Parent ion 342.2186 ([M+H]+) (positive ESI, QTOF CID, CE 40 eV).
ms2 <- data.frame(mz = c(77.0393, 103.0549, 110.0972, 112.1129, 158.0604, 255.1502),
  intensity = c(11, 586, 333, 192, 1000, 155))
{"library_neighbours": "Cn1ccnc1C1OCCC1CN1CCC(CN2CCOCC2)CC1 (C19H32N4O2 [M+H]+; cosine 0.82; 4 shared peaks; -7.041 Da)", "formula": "C20H27N3O2", "precursor_ion": "C20H28N3O2+", "fragments": "255.1502 C16H19N2O+, 158.0604 C10H8NO+, 112.1129 C7H14N+, 110.0972 C7H12N+", "rdbe": "9", "smiles": "c1ccc(-c2cnc(CN3CCC(CN4CCOCC4)CC3)o2)cc1"}
